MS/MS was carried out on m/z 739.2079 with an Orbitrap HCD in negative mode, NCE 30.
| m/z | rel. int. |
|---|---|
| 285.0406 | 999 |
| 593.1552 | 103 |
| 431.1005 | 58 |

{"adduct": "[M-H]-", "neutral_mass": "740.2164", "formula": "C33H40O19", "class": "Phenylpropanoids and polyketides > Flavonoids", "np_class": "Shikimates and Phenylpropanoids; Flavonoids; Flavonols", "smiles": "OC1C(C)OC(Oc2c(-c3ccc(O)cc3)oc3cc(OC4OC(C)C(O)C(O)C4OC4OC(CO)C(O)C(O)C4O)cc(O)c3c2=O)C(O)C1O", "name": "Grosvenorine", "main_family": "Crassulaceae"}
